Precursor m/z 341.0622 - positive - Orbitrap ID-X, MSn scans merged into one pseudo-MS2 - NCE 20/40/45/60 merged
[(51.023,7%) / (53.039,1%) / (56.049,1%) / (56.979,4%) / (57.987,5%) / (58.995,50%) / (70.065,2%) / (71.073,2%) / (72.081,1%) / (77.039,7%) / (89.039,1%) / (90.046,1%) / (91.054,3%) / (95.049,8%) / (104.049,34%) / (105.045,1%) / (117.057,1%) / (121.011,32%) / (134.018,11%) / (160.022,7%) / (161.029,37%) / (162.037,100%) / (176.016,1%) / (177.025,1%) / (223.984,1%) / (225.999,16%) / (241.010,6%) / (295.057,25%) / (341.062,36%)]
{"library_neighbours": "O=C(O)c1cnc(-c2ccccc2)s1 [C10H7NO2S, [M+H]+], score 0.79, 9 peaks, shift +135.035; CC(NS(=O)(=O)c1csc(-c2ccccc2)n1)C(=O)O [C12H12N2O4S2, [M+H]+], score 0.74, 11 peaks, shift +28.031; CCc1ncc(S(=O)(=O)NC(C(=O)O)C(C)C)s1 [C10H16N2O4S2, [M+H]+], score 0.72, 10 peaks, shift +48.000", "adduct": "[M+H]+", "neutral_mass": "340.0551", "candidate_formulas": "C14H16N2O4S2 (-0.7 ppm), C14H13F5O2S (-2.1 ppm), C9H16F3O8P (+4.2 ppm), C20H11F3S (+4.6 ppm); 59 CHNOPSFCl formulas within 5 ppm", "formula": "C14H16N2O4S2", "fragments": "295.057 C13H15N2O2S2+; 225.999 C9H8NO2S2+; 162.037 C9H8NS+; 161.029 C9H7NS+; 77.039 C6H5+", "diagnostic_ions": "77.039 = phenyl", "smiles": "CC(C)C(NS(=O)(=O)c1cnc(-c2ccccc2)s1)C(=O)O"}
